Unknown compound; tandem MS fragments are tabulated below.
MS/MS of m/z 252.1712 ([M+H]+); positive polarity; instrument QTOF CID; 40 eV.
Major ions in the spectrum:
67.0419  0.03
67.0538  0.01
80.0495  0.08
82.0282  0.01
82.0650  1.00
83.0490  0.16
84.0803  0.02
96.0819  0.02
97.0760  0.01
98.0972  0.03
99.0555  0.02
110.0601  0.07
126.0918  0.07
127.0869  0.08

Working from [M+H]+: M = 252.1712 - 1.0073 = 251.1639 Da.
The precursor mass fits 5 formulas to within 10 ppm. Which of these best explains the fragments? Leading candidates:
C13H21N3O2 +2.2 ppm, 100%
C10H22FN3O3 -2.4 ppm, 3%
C11H26NO3P -4.4 ppm, 3%
C8H22ClN7 +5.6 ppm, 3%
Scoring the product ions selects C13H21N3O2 (mass error +2.2 ppm, RDBE 5).
Main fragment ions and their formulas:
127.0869 C6H11N2O+, loss of C7H11NO
83.0490 C5H7O+, loss of C8H15N3O
82.0650 C5H8N+, loss of C8H14N2O2
67.0419 C4H5N+, loss of C9H17N2O2
These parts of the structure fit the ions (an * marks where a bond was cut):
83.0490 *C1CCOCC1
82.0650 *C1CCNCC1
Everything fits C1CC(Cc2nc(C3CCOCC3)no2)CCN1, a C13H21N3O2 molecule.
